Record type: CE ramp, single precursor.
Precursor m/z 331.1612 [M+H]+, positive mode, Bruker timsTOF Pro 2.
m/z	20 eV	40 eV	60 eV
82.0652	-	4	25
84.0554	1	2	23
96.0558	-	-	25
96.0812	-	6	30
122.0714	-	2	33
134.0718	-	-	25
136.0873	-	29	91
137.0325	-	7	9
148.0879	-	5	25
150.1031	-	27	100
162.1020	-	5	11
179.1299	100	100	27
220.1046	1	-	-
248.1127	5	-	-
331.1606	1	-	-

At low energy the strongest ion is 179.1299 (C9H15N4+), but at high energy 150.1031 (C8H12N3+) outgrows it.
1. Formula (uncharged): C12H17F3N8
2. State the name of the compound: 2-(5-methyl-1H-1,2,4-triazol-3-yl)-1-{[1-(2,2,2-trifluoroethyl)-1H-1,2,3,4-tetrazol-5-yl]methyl}piperidine
3. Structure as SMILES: Cc1nc(C2CCCCN2Cc2nnnn2CC(F)(F)F)n[nH]1
